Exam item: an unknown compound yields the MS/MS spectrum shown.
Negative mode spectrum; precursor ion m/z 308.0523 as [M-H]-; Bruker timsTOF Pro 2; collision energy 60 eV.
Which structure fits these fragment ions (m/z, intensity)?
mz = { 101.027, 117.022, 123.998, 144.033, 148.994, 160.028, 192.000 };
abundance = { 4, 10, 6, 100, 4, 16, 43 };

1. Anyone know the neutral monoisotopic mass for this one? 309.0606
2. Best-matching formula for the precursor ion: C13H14N3O2S2-
3. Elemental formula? C13H15N3O2S2
4. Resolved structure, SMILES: c1(C(=O)Nc2nc(C(C)C)ns2)ccc(S(C)=O)cc1
